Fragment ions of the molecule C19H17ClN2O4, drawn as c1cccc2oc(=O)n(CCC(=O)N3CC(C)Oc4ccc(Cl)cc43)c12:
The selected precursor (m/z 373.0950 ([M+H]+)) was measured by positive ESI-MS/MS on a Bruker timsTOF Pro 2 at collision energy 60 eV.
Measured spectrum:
77.0394 (999, C6H5+), 104.0502 (173, C7H6N+), 108.0451 (20, C6H6NO+), 136.0398 (342, C7H6NO2+), 148.0398 (538, C8H6NO2+), 149.0841 (28), 154.0057 (21, C7H5ClNO+), 184.0530 (27, C9H11ClNO+)
